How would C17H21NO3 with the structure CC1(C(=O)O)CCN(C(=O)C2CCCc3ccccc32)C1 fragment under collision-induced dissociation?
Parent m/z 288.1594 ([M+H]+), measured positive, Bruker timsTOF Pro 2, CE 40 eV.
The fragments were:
84.0816,10 "C5H10N+"
91.0548,13 "C7H7+"
112.0763,6 "C6H10NO+"
116.0624,4 "C9H8+"
129.0705,4 "C10H9+"
130.0868,4 "C6H12NO2+"
131.0860,100 "C10H11+"
Ion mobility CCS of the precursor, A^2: 164.4
